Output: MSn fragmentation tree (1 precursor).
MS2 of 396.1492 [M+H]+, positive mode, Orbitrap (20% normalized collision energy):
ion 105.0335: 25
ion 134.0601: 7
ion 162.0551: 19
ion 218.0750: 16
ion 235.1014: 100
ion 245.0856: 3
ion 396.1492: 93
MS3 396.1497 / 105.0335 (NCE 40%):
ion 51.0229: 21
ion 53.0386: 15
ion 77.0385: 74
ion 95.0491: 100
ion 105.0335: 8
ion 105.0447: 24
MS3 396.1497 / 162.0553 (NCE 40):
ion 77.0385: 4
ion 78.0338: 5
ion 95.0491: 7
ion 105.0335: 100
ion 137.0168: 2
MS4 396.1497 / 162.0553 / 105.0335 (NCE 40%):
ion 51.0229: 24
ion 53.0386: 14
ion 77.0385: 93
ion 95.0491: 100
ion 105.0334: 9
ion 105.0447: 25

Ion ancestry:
C20H22N5O2S+, minus C13H17N5OS gives C7H5O+
C20H22N5O2S+, minus C11H14N4S gives C9H8NO2+, minus C2H3NO gives C7H5O+
Give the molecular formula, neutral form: C20H21N5O2S. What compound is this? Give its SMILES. O=C(CNC(=O)c1ccccc1)NC1CCN(c2nc3cccnc3s2)CC1.
